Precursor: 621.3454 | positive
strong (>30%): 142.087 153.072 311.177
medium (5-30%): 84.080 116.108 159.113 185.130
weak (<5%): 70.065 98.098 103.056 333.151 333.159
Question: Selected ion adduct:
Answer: [2M+H]+
Question: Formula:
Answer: C16H23FN2O3
Question: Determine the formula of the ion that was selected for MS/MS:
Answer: C32H47F2N4O6+
Question: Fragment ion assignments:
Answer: 311.177 C16H24FN2O3+; 159.113 C7H15N2O2+; 142.087 C7H12NO2+; 116.108 C6H14NO+; 84.080 C5H10N+
Question: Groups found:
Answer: methoxy, urea, benzene ring, piperidine, aryl fluoride
Question: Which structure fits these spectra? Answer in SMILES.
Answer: COc1cccc(F)c1C(C)NC(=O)N1CCC(OC)CC1
Question: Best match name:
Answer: N-[1-(2-fluoro-6-methoxyphenyl)ethyl]-4-methoxypiperidine-1-carboxamide
Question: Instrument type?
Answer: Bruker timsTOF Pro 2
Question: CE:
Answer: stepped 20/40/60 eV
Question: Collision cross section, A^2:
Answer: 247.5
